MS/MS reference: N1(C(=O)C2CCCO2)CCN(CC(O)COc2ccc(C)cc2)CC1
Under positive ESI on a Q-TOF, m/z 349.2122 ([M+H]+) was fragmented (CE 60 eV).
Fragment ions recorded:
147.0814 6 C10H11O+
127.1239 5 C7H15N2+
125.1080 13 C7H13N2+
121.0652 13 C8H9O+
119.0867 18 C9H11+
114.0923 6 C6H12NO+
100.0762 17 C5H10NO+
99.0928 50 C5H11N2+
98.0607 24 C5H8NO+
97.0768 18 C5H9N2+
96.0816 7 C6H10N+
93.0704 8 C7H9+
91.0547 50 C7H7+
84.0813 8 C5H10N+
84.0684 17 C4H8N2+
83.0605 9 C4H7N2+
82.0658 8 C5H8N+
77.0392 9 C6H5+
71.0497 100 C4H7O+
70.0653 21 C4H8N+
Collision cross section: 190.2
